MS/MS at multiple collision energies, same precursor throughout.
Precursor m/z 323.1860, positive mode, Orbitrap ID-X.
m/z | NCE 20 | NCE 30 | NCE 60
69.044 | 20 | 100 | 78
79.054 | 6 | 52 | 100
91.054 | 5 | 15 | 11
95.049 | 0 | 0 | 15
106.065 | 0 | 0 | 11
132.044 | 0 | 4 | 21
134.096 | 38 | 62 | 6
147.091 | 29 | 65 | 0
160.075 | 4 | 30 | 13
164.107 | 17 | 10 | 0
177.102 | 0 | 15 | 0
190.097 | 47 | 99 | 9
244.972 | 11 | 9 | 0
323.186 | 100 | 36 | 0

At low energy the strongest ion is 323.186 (C19H23N4O+), but at high energy 79.054 (C6H7+) outgrows it.
1. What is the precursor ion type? [M+H-H2O]+
2. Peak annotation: 190.097 C10H12N3O+; 177.102 C10H13N2O+; 160.075 C10H10NO+; 147.091 C9H11N2+; 134.096 C9H12N+; 132.044 C8H6NO+; 106.065 C7H8N+; 95.049 C6H7O+
3. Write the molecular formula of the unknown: C19H24N4O2
4. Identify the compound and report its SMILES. C1Cc2ccccc2N(C(=O)NC2CC(Cn3cccn3)CC2O)C1
